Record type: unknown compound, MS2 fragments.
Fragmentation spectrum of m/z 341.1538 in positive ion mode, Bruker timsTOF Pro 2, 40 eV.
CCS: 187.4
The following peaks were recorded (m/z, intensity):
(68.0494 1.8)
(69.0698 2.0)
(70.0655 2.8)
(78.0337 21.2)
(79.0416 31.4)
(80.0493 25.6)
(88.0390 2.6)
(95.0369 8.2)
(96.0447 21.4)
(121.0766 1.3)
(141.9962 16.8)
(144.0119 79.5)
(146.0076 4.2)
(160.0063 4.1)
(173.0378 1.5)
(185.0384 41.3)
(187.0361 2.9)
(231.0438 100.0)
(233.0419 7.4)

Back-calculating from [M+H]+, 341.1538 - 1.0073 yields a neutral mass of 340.1465 Da.
Formula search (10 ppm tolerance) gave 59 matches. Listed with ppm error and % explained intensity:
C9H24N8O2S2 +0.5 ppm, 77%
C14H18F2N6O2 +1.7 ppm, 70%
C16H24N2O4S +2.5 ppm, 97%
C17H17FN6O +5.1 ppm, 81%
C13H22F2N2O6 +5.7 ppm, 91%
Formula C16H24N2O4S matches the most product ion signal (+2.5 ppm, 6 rings plus double bonds).
Main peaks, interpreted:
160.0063 C5H6NO3S+, loss of C11H19NO
144.0119 C5H6NO2S+, loss of C11H19NO2
141.9962 C5H4NO2S+, loss of C11H21NO2
96.0447 C5H6NO+, loss of C11H19NO3S
95.0369 C5H5NO+, loss of C11H20NO3S
80.0493 C5H6N+, loss of C11H19NO4S
79.0416 C5H5N+, loss of C11H20NO4S
78.0337 C5H4N+, loss of C11H21NO4S
The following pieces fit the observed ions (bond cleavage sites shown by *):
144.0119 *S(=O)(=O)c1cccnc1
141.9962 *S(=O)(=O)c1cccnc1
80.0493 *c1cccnc1
79.0416 *c1cccnc1
We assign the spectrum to cyclooctyl 2-(N-methylpyridine-3-sulfonamido)acetate, formula C16H24N2O4S, SMILES C1(OC(=O)CN(C)S(=O)(=O)c2cccnc2)CCCCCCC1.
